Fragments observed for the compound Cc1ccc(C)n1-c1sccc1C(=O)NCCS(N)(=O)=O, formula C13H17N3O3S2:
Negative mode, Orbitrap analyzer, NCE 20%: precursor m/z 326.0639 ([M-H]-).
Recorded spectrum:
Dominant (over 30%)	326.0638 [C13H16N3O3S2-] 79.9806 [H2NO2S-]
Intermediate (5 to 30%)	149.0020 [C3H5N2O3S-] 61.9700 [NOS-]
Minor (up to 5%)	105.9963 [C2H4NO2S-] 41.9981 [CNO-]
